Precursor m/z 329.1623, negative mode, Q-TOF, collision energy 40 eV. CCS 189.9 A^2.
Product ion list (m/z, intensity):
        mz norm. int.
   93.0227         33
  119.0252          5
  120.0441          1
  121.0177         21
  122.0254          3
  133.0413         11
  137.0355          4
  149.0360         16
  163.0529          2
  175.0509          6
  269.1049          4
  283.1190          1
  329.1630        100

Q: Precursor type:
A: [M-H]-
Q: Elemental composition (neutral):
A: C17H22N4O3
Q: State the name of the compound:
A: 5-[(3S,4R)-3-(ethoxymethyl)-4-(1-methyl-1H-pyrazol-4-yl)pyrrolidine-1-carbonyl]pyridin-2-ol
Q: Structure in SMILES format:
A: CCOCC1CN(C(=O)c2ccc(O)nc2)CC1c1cnn(C)c1
